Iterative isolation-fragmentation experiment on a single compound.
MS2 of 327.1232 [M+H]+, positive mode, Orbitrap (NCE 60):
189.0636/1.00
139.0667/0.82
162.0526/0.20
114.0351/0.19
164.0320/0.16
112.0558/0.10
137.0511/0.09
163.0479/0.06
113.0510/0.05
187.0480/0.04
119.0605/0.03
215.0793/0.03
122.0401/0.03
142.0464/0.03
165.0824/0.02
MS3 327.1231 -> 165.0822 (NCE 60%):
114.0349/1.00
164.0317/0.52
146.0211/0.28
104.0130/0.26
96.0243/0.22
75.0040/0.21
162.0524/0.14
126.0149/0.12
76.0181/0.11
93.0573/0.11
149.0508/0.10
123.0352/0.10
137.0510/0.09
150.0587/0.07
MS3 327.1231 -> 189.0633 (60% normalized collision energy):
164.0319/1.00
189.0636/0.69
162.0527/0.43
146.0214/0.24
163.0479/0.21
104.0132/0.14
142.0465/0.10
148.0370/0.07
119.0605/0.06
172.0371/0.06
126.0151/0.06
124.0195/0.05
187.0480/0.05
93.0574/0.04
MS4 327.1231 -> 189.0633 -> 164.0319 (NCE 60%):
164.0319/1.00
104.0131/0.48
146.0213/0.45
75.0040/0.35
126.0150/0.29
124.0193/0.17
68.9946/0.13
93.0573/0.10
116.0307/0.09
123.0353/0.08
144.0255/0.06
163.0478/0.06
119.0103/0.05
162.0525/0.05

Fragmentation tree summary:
C15H15F4N4+ -(C6H5F3N2)-> C9H10FN2+
C15H15F4N4+ -(C7H7FN2)-> C8H8F3N2+
- Molecular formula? C15H14F4N4
- Identify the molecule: 1-(5-fluoropyridin-2-yl)-4-[5-(trifluoromethyl)pyridin-2-yl]piperazine
- Propose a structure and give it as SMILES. Fc1ccc(N2CCN(c3ccc(C(F)(F)F)cn3)CC2)nc1
